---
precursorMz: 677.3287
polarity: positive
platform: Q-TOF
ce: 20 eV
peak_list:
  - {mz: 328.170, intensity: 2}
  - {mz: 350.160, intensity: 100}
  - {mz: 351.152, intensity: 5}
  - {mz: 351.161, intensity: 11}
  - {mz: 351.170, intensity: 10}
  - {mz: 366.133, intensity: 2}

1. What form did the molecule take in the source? [2M+Na]+
2. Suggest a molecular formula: C17H21N5O2
